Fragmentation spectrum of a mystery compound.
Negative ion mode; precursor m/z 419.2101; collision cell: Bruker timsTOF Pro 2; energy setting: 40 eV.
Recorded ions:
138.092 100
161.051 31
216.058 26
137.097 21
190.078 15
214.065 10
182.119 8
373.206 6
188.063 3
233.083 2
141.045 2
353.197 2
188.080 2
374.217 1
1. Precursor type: [M+HCOO]-
2. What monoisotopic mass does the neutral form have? 374.2118
3. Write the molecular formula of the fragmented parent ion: C21H28FN4O4-
4. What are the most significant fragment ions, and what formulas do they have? 216.058 C11H7FN3O-; 161.051 C9H6FN2-; 138.092 C8H12NO-
5. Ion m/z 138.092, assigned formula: C8H12NO-
6. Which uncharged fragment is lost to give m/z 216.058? C10H21NO3
7. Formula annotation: C20H27FN4O2
8. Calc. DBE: 9
9. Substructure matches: alcohol; urea; benzene ring; imidazole; aryl fluoride
10. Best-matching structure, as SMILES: O=C(NCc1ccc(-n2ccnc2)c(F)c1)NC(CCO)C1CCCCC1
